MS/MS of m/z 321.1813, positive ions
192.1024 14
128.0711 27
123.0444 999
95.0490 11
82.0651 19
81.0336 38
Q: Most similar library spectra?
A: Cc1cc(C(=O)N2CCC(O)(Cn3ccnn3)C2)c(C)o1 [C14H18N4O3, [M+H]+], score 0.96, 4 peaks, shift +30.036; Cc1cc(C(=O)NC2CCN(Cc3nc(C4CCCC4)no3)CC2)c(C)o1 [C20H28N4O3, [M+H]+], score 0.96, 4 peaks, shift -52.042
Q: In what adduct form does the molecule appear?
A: [M+H]+
Q: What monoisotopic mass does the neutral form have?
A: 320.1736
Q: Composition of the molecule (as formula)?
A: C17H24N2O4
Q: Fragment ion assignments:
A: 123.0444 C7H7O2+; 81.0336 C5H5O+
Q: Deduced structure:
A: Cc1cc(C(=O)NC2CC(N(CC(=O)O)CC3CC3)C2)c(C)o1
Q: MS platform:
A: Bruker timsTOF Pro 2
Q: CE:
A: 40 eV
Q: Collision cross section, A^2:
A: 185.5
